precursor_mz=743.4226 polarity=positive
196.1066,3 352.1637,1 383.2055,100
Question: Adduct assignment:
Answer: [2M+Na]+
Question: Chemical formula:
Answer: C19H28N4O3
Question: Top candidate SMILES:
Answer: CNC(=O)NCC1CN(C(=O)NCC2(c3ccccc3)CCC2)CCO1
Question: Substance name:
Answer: 2-{[(methylcarbamoyl)amino]methyl}-N-[(1-phenylcyclobutyl)methyl]morpholine-4-carboxamide
Question: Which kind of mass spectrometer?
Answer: Bruker timsTOF Pro 2
Question: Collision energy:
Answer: stepped 20/40/60 eV
Question: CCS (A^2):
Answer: 270.5
